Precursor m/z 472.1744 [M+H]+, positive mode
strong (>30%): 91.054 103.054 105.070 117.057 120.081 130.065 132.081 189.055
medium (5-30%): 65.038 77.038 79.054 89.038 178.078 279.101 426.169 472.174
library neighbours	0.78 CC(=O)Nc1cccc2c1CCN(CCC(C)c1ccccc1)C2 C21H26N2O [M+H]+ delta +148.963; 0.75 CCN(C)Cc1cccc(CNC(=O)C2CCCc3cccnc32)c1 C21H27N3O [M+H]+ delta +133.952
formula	C28H25NO6
fragments	189.055 C11H9O3+; 132.081 C9H10N+; 120.081 C8H10N+; 105.070 C8H9+; 91.054 C7H7+
groups	carboxylic acid; amide; benzene ring
smiles	Cc1c(Cc2ccccc2)c(=O)oc2cc(OCC(=O)NC(Cc3ccccc3)C(=O)O)ccc12
instrument	Orbitrap ID-X, MSn scans merged into one pseudo-MS2
collision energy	stepped or merged NCE 20/30/40/60
